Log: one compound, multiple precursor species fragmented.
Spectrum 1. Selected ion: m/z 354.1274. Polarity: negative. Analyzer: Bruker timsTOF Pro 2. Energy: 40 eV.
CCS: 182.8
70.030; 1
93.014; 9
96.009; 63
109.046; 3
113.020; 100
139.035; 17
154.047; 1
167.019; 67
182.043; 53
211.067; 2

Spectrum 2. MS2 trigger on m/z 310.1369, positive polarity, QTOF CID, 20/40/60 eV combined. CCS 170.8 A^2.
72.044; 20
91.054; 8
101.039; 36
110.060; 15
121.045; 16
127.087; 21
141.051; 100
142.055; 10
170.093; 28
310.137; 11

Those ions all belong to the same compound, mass 309.1292 from 354.1274 as [M+HCOO]-, 309.1296 from 310.1369 as [M+H]+.
1. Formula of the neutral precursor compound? C15H17F2N3O2
2. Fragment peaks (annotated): from the [M+HCOO]- precursor, 182.043 C9H6F2NO-; 167.019 C8H3F2NO-; 139.035 C8H5F2-; 113.020 C6H3F2-; 93.014 C6H2F-
3. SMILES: N(Cc1cc(CC)no1)C(=O)NC(C)c1ccc(F)c(F)c1
